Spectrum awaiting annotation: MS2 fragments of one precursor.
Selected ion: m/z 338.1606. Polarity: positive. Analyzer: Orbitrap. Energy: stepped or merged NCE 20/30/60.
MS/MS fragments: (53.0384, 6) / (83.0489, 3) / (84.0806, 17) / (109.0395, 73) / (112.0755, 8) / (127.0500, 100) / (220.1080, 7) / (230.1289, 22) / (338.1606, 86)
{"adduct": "[M+H]+", "neutral_mass": "337.1539", "precursor_ion": "C18H20N5O2+", "fragments": "230.1289 C13H16N3O+, 109.0395 C5H5N2O+, 84.0806 C5H10N+", "formula": "C18H19N5O2", "rdbe": "12", "groups": "amide, benzene ring, pyrrolidine, pyrazole", "smiles": "Cc1cc(C(=O)N2CC(C)C(c3nc(-c4ccccc4)no3)C2)n[nH]1"}
